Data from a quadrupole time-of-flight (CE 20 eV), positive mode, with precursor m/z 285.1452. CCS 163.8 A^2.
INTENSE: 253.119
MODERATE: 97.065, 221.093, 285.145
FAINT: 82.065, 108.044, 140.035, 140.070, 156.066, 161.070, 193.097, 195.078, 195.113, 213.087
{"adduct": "[M+H]+", "candidate_formulas": "C13H26ClFOS (+0.8 ppm), C14H16N6O (-2.2 ppm), C13H20N2O5 (+2.5 ppm), C11H17FN6O2 (-6.3 ppm), C13H20F4O2 (-7.1 ppm); 23 CHNOPSFCl formulas within 10 ppm", "formula": "C13H20N2O5", "groups": "amide; methoxy; pyrrolidine", "smiles": "COCc1cc(C(=O)N2CC(OC)CC2COC)no1", "name": "3-[(2S,4R)-4-methoxy-2-(methoxymethyl)pyrrolidine-1-carbonyl]-5-(methoxymethyl)-1,2-oxazole"}
